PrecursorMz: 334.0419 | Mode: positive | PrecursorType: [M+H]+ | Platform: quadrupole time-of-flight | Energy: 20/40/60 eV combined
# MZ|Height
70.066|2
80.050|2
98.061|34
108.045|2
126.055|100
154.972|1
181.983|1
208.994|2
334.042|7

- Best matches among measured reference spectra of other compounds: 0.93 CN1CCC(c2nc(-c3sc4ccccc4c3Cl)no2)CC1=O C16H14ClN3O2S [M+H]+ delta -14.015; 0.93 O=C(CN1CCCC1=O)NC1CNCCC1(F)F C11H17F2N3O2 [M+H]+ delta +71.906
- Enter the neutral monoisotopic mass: 333.0339
- What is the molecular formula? C15H12ClN3O2S
- Interpreted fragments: 98.061 C5H8NO+
- Please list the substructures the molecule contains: lactam; benzene ring; thiophene; aryl chloride
- Tentative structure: O=C1CC(c2nc(-c3sc4ccccc4c3Cl)no2)CCN1
- Name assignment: 4-[3-(3-chloro-1-benzothiophen-2-yl)-1,2,4-oxadiazol-5-yl]piperidin-2-one
